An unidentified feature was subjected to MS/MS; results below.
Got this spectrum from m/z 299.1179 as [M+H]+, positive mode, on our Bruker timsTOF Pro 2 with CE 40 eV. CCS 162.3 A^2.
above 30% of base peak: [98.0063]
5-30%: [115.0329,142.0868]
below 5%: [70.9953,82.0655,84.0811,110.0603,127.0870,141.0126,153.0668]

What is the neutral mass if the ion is [M+H]+? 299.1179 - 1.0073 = 298.1106 Da.
Formula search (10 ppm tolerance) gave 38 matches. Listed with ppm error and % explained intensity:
C12H18N4O3S +2.2 ppm, 100%
C7H13F3N8O2 -2.5 ppm, 100%
C9H16F2N4O5 +5.9 ppm, 100%
Tie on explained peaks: C12H18N4O3S vs C7H13F3N8O2. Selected C12H18N4O3S at +2.2 ppm, RDBE 6.
Assigned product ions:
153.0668 C7H9N2O2+, loss of C5H10N2OS
142.0868 C7H12NO2+, loss of C5H7N3OS
115.0329 C4H7N2S+, loss of C8H12N2O3
98.0063 C4H4NS+, loss of C8H15N3O3
Solution: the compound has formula C12H18N4O3S and SMILES c1(CNC(=O)NC2CCCN(C(=O)OC)C2)cscn1.
